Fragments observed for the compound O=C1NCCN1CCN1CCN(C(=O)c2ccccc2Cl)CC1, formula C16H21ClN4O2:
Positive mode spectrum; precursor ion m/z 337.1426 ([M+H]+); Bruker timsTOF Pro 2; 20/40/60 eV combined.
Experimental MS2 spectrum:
BEGIN PEAKS
'70.065': 6 <C4H8N+>
'71.060': 6 <C3H7N2+>
'75.023': 2 <C6H3+>
'111.000': 14 <C6H4Cl+>
'113.071': 100 <C5H9N2O+>
'138.995': 33 <C7H4ClO+>
'182.037': 2 <C9H9ClNO+>
'208.053': 4 <C11H11ClNO+>
'337.143': 83 <C16H22ClN4O2+>
END PEAKS
